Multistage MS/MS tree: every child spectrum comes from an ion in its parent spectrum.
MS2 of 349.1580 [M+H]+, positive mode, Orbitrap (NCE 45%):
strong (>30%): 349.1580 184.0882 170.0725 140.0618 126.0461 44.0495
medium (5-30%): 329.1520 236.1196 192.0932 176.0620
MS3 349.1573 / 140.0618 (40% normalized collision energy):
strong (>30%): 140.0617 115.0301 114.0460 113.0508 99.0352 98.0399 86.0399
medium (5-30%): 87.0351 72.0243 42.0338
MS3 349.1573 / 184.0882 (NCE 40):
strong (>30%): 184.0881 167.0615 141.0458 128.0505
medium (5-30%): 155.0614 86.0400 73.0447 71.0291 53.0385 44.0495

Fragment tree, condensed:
C16H19F2N6O+, minus C10H12FN3O gives C6H7FN3+
C16H19F2N6O+, minus C8H8FN3 gives C8H11FN3O+
Question: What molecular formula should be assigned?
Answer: C16H18F2N6O
Question: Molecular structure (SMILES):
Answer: CCc1nc(N2CC3CN(c4ncc(F)cn4)CC3C2)[nH]c(=O)c1F
